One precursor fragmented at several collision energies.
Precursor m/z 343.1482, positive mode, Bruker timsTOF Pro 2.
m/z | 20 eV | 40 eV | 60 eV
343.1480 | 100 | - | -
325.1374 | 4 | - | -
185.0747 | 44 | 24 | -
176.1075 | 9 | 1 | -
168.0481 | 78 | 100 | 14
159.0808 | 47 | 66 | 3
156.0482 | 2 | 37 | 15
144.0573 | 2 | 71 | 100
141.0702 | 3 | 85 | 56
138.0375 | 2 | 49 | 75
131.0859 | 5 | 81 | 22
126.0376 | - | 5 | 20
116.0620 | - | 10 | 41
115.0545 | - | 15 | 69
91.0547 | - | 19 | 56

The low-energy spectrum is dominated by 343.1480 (C19H23N2O2S+), the high-energy spectrum by 144.0573 (C10H8O+).
Question: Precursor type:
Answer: [M+H]+
Question: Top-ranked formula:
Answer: C19H22N2O2S
Question: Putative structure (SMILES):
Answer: CC1(c2ccccc2)CC1C(=O)NCCc1nc2c(s1)COCC2
